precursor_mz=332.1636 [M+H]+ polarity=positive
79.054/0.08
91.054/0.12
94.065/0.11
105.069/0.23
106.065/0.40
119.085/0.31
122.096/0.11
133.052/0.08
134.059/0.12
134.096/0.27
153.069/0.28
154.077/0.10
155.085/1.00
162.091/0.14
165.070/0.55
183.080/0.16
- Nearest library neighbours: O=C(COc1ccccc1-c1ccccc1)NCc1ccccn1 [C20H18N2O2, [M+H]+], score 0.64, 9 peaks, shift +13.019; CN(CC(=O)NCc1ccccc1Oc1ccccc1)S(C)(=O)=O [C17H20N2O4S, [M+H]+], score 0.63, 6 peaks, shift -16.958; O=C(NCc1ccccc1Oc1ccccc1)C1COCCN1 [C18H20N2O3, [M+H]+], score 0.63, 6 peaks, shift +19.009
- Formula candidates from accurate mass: C17H22ClN5 (-0.2 ppm), C22H21NO2 (-2.7 ppm), C13H23FN5O2P (-3.1 ppm), C20H20F3N (+4.6 ppm), C9H20F3N7O3 (-5.0 ppm); 22 CHNOPSFCl formulas within 5 ppm
- Formula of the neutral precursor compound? C22H21NO2
- Parent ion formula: C22H22NO2+
- Are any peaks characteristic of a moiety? 91.054 = benzyl/tropylium
- Substructures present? amide, benzene ring
- SMILES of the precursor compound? CCc1ccc(NC(=O)COc2ccccc2-c2ccccc2)cc1
- Instrument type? Orbitrap ID-X
- Collision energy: NCE 60
